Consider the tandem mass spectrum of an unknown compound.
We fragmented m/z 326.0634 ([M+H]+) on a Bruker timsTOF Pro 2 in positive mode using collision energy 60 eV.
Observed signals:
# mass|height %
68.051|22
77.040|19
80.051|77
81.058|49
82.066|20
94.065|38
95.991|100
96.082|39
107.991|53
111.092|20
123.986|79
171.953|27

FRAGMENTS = 107.991 C5H2NS+; 81.058 C5H7N+; 80.051 C5H6N+
FORMULA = C13H15N3O3S2
GROUPS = nitrile, sulfonamide, thiophene
SMILES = O=S(=O)(NC(C)Cc1c(C)noc1C)c1ccc(C#N)s1
